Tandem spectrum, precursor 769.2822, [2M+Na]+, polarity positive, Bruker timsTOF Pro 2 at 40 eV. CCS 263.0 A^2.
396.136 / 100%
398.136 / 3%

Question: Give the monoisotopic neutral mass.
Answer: 373.1460
Question: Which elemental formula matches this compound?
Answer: C19H23N3O3S
